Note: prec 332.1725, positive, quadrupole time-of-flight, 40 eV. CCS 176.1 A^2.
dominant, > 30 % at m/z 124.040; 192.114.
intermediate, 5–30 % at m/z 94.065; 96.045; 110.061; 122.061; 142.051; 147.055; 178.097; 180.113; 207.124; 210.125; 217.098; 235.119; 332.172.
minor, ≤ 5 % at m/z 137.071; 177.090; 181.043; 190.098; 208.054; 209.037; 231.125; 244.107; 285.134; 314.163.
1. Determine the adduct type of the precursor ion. [M+H]+
2. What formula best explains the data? C16H21N5O3
3. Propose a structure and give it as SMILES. CCc1nc(C(=O)N2CCC(c3cc(O)nc(N(C)C)n3)C2)co1
